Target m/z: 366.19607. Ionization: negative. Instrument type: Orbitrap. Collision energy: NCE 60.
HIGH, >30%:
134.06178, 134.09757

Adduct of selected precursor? [M+Cl]-. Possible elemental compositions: C12H29N9S (0.0 ppm), C16H30FN3O3 (-1.4 ppm), C19H29N3O2 (+2.1 ppm), C17H34NO3P (-2.9 ppm), C18H34ClNO2 (-3.4 ppm); 7 CHNOPSFCl formulas within 5 ppm. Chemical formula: C19H29N3O2. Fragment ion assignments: 134.09757 C9H12N-; 134.06178 C8H8NO-. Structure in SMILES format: CC(C)c1ccc(NC(=O)CCC(=O)NCCN2CCCC2)cc1.
